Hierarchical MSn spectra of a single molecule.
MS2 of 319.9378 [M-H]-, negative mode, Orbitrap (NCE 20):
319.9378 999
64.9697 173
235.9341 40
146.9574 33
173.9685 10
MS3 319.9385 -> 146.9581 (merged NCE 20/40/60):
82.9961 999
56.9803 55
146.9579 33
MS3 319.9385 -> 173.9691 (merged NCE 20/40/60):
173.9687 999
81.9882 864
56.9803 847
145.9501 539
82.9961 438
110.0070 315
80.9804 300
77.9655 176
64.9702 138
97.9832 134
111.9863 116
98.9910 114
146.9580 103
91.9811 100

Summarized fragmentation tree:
C11H8Cl2NO2S2- -(C7H5Cl2N)-> C4H3O2S2-
C11H8Cl2NO2S2- -(C6H4Cl2)-> C5H4NO2S2-
FORMULA	C11H9Cl2NO2S2
SMILES	O=S(=O)(NCc1ccc(Cl)cc1Cl)c1cccs1
